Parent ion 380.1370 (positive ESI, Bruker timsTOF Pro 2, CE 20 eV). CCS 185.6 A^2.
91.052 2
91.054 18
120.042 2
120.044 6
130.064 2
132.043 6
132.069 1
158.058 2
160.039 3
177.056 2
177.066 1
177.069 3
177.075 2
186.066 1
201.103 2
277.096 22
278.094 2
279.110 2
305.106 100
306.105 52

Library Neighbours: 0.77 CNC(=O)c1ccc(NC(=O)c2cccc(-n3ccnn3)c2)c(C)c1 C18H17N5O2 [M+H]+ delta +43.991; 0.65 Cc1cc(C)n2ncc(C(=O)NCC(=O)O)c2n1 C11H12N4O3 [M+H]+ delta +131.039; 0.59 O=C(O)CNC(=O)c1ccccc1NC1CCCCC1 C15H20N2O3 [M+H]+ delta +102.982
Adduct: [M+H]+
Neutral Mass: 379.1281
Formula: C19H17N5O4
Fragments: 305.106 C17H13N4O2+, 132.043 C8H6NO+, 120.044 C7H6NO+, 91.054 C7H7+
Diagnostic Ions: 91.054 = benzyl/tropylium
Smiles: O=C(O)CNC(=O)c1ccc(NC(=O)c2cn(Cc3ccccc3)nn2)cc1
